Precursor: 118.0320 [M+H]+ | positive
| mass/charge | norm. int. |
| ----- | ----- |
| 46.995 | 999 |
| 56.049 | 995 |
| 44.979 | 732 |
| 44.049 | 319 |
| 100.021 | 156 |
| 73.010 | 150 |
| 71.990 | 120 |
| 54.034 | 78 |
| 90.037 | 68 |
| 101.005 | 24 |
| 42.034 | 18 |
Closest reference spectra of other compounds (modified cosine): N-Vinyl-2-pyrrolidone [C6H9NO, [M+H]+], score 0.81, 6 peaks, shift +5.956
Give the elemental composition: C4H7NOS
Which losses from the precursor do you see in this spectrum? H2O (water) to 100.021
Count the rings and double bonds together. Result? 2
Chemical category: Organic acids and derivatives > Carboxylic acids and derivatives > Amino acids, peptides, and analogues
Molecular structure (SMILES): NC1CCSC1=O
So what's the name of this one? Homocysteine thiolactone
Which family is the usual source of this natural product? Hominidae
Instrument: Orbitrap ID-X
Which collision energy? NCE 60
